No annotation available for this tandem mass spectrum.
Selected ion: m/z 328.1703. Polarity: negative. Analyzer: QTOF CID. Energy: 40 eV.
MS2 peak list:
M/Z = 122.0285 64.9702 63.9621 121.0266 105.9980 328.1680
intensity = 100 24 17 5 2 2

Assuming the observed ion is [M-H]-, M is 328.1703 + 1.0073 = 329.1776 Da.
Formula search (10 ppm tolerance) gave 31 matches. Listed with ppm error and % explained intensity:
C13H21F2N7O 0.0 ppm, 72%
C15H27N3O3S +0.8 ppm, 100%
C12H28FN3O4S -2.7 ppm, 100%
C9H28N7O2PS +3.9 ppm, 97%
Coverage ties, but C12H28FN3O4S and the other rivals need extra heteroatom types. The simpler C15H27N3O3S is right (+0.8 ppm; RDBE 4).
Proposed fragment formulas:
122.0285 C3H8NO2S-, loss of C12H18N2O
64.9702 HO2S-, loss of C15H25N3O
63.9621 O2S-, loss of C15H26N3O
It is 1-(5-cyclopropylpyrrolidine-2-carbonyl)-N-(propan-2-yl)pyrrolidine-3-sulfonamide, C15H27N3O3S; SMILES string CC(C)NS(=O)(=O)C1CCN(C(=O)C2CCC(C3CC3)N2)C1.
